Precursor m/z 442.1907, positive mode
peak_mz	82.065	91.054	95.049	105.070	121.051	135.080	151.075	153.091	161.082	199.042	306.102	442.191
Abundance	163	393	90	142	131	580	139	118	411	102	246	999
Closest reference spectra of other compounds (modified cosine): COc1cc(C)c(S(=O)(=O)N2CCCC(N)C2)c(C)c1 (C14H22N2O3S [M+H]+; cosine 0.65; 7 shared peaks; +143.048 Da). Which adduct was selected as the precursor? [M+H]+. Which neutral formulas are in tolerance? C22H27N5O3S (-0.1 ppm), C15H32F4N3O3PS (-0.9 ppm), C30H23N3O (-1.6 ppm); 79 CHNOPSFCl formulas within 5 ppm. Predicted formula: C22H27N5O3S. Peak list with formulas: 306.102 C13H16N5O2S+; 199.042 C9H11O3S+; 161.082 C8H9N4+; 135.080 C9H11O+; 121.051 C5H5N4+; 105.070 C8H9+; 91.054 C7H7+; 82.065 C5H8N+. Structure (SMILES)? N1(S(=O)(=O)c2cc(C)c(OC)cc2C)CCC(c2nnc3ccc(C4CC4)nn23)CC1. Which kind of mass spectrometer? Orbitrap ID-X, MSn scans merged into one pseudo-MS2. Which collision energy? NCE 20/40/45/60 merged.
